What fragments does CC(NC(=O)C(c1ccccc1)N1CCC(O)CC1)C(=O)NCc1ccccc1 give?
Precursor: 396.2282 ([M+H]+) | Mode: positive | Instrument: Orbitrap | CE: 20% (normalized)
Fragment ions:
intense:
190.1224 [C12H16NO+], 396.2275 [C23H30N3O3+]
moderate:
91.0540 [C7H7+], 179.1289, 218.0724, 261.1595 [C15H21N2O2+]
faint:
289.1542 [C16H21N2O3+]
